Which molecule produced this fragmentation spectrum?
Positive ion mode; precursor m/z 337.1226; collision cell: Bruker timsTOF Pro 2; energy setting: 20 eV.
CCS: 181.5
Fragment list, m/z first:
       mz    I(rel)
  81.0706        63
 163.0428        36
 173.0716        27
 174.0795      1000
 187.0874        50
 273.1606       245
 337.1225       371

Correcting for [M+H]+, the parent compound comes out at 337.1226 - 1.0073 = 336.1153 Da.
79 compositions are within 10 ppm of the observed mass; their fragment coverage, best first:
C13H21FN2O5S -0.6 ppm, 100%
C9H20N8O2S2 +0.8 ppm, 100%
C14H25O5PS -2.1 ppm, 100%
C15H25ClO4S -2.6 ppm, 100%
C16H20N2O4S +2.8 ppm, 100%
The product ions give C16H20N2O4S and C9H20N8O2S2 the same support; formula: C16H20N2O4S (+2.8 ppm, RDBE 8).
Taking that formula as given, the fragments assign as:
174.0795 C10H10N2O+, loss of C6H11O3S
163.0428 C6H11O3S+, loss of C10H10N2O
81.0706 C6H9+, loss of C10H12N2O4S
Candidate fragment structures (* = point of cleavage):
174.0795 *Nc1ccc(C)c(-c2ncco2)c1
163.0428 *S(=O)(=O)CC1CCCCO1
Here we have N-[4-methyl-3-(1,3-oxazol-2-yl)phenyl]-1-(oxan-2-yl)methanesulfonamide, C16H20N2O4S, whose SMILES is Cc1ccc(NS(=O)(=O)CC2CCCCO2)cc1-c1ncco1.
